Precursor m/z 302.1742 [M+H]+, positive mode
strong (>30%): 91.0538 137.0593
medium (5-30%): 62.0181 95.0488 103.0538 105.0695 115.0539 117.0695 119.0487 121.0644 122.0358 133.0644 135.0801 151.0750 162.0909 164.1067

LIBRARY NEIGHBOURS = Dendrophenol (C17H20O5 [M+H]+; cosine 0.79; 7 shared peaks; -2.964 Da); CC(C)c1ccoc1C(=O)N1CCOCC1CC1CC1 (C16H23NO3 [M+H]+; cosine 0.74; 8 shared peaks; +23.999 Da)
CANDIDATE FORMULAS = C12H24N5O2P (+0.5 ppm), C13H23F4NO2 (+1.4 ppm), C16H25F2NS (-2.2 ppm), C18H23NO3 (-2.9 ppm); 9 CHNOPSFCl formulas within 5 ppm
FORMULA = C18H23NO3
FRAGMENTS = 151.0750 C9H11O2+; 137.0593 C8H9O2+; 135.0801 C9H11O+; 122.0358 C7H6O2+; 121.0644 C8H9O+; 119.0487 C8H7O+; 117.0695 C9H9+; 91.0538 C7H7+
SMILES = COC1=CCC2=C(CCNC2Cc2ccc(O)c(OC)c2)C1
INSTRUMENT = Orbitrap ID-X
COLLISION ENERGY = NCE 60
